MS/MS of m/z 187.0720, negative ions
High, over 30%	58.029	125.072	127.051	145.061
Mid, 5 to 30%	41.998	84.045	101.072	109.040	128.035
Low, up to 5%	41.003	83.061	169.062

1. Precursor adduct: [M-H]-
2. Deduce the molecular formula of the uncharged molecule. C7H12N2O4
3. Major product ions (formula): 145.061 C5H9N2O3-, 127.051 C5H7N2O2-, 125.072 C6H9N2O-, 58.029 C2H4NO-, 41.998 CNO-
4. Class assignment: Organic acids and derivatives > Carboxylic acids and derivatives > Amino acids, peptides, and analogues
5. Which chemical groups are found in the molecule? carboxylic acid; amide
6. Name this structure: N-Acetyl-L-glutamine
7. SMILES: CC(=O)NC(CCC(N)=O)C(=O)O
8. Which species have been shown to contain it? Caenorhabditis elegans
9. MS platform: Orbitrap ID-X
10. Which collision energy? NCE 30
